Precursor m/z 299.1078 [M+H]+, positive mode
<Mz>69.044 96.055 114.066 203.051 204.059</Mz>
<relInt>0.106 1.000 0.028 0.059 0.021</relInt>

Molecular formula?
C14H14N6S
Formula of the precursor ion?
C14H15N6S+
Determine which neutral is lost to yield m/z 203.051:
C4H6N3
Detected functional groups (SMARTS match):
thioether; pyridine; pyrimidine
Give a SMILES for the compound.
Cc1cc(SCc2cnn(C)n2)nc(-c2ccccn2)n1
Instrument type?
Orbitrap ID-X
Which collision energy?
NCE 45
